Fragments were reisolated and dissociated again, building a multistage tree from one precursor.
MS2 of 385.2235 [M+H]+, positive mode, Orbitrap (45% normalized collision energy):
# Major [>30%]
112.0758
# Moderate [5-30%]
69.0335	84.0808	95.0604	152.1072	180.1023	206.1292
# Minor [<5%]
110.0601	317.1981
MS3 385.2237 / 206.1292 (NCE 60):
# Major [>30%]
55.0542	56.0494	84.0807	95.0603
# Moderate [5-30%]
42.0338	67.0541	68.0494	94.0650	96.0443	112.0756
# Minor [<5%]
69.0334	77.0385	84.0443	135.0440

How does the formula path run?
C21H29N4O3+, minus C10H13NO2 gives C11H16N3O+
FORMULA: C21H28N4O3
SMILES: O=C(Nc1ccccn1)C1CCN(C(=O)C2CCN(C(=O)C3CC3)CC2)CC1
